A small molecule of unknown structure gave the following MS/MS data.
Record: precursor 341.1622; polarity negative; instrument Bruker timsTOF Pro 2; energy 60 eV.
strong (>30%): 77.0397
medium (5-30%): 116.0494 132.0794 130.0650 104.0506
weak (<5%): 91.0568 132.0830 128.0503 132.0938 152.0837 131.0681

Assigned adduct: [M-H]-. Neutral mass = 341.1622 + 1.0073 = 342.1695 Da.
Elemental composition C18H22N4O3 (+0.8 ppm, RDBE 10), picked from 49 formulas within 10 ppm.
The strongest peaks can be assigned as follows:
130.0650 C9H8N-, loss of C9H13N3O3
116.0494 C8H6N-, loss of C10H15N3O3
104.0506 C7H6N-, loss of C11H15N3O3
91.0568 C7H7-, loss of C11H14N4O3
77.0397 C6H5-, loss of C12H16N4O3
Which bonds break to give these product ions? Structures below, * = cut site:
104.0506 *N(*)Cc1ccccc1
91.0568 *Cc1ccccc1
77.0397 *c1ccccc1
Identified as Cn1cc(CCNC(=O)C2COCC(=O)N2Cc2ccccc2)cn1 (molecular formula C18H22N4O3).
